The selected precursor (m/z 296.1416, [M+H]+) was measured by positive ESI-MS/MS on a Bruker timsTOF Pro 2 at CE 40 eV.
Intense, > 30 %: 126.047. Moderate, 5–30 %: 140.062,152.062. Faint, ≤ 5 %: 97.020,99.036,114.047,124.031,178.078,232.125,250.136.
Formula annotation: C14H18FN3O3
Present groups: carboxylic acid; piperidine; pyrimidine; aryl fluoride
Resolved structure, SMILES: O=C(O)C1CCC(C2CCN(c3ncc(F)cn3)CC2)O1
